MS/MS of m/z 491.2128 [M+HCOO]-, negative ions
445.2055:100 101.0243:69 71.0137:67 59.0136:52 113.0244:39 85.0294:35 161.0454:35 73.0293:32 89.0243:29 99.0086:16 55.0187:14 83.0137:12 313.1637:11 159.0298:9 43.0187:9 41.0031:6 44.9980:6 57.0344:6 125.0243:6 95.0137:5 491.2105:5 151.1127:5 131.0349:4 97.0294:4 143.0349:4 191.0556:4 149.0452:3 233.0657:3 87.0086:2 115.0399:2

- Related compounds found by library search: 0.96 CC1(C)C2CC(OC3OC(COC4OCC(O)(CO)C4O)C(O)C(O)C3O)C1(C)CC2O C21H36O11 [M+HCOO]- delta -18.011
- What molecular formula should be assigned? C21H34O10
- Annotate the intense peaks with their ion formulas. 445.2055 C21H33O10-, 161.0454 C6H9O5-, 113.0244 C5H5O3-, 101.0243 C4H5O3-, 85.0294 C4H5O2-, 73.0293 C3H5O2-, 71.0137 C3H3O2-, 59.0136 C2H3O2-
- What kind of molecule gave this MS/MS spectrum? Lipids and lipid-like molecules > Prenol lipids > Terpene glycosides
- Which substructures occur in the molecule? alcohol, glycoside
- Give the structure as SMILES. C1C2CC=C(COC3OC(COC4OCC(O)(CO)C4O)C(O)C(O)C3O)C1C2(C)C
- Instrument: Orbitrap ID-X, MSn scans merged into one pseudo-MS2
- CE: stepped or merged NCE 15/20/40/60
